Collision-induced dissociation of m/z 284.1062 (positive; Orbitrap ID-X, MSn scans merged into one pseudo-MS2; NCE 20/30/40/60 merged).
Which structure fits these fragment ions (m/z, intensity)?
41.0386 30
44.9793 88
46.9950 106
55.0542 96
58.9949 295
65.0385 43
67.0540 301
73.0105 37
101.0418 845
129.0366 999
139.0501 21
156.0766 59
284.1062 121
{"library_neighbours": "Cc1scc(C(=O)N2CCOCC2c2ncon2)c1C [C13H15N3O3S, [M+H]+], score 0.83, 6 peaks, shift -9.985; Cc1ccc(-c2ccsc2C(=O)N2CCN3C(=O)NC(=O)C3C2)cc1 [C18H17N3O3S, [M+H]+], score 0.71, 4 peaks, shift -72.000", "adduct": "[M+H]+", "candidate_formulas": "C12H17N3O3S (-0.5 ppm), C11H19ClFNO4 (+0.9 ppm), C10H19FNO5P (+1.5 ppm); 14 CHNOPSFCl formulas within 5 ppm", "formula": "C12H17N3O3S", "precursor_ion": "C12H18N3O3S+", "smiles": "C(=O)(O)c1cc(CCNC(=O)C2CCSCC2)[nH]n1"}
